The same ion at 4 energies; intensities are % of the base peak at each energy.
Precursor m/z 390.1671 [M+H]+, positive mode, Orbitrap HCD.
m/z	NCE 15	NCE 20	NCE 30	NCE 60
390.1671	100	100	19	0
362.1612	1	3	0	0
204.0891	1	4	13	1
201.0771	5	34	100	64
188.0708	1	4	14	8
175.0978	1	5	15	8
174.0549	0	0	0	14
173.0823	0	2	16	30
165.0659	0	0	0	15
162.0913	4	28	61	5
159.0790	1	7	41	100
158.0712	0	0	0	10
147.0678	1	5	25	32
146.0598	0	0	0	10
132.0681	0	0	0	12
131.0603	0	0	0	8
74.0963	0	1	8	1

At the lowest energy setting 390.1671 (C20H20N7O2+) is the base peak; at the highest, 159.0790 (C9H9N3+) is.
{"fragments": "201.0771 C10H9N4O+, 175.0978 C9H11N4+, 173.0823 C9H9N4+, 159.0790 C9H9N3+", "formula": "C20H19N7O2", "smiles": "COc1ccc(-n2nnc(C(=O)NCc3ccnc(-n4ccnc4)c3)c2C)cc1"}
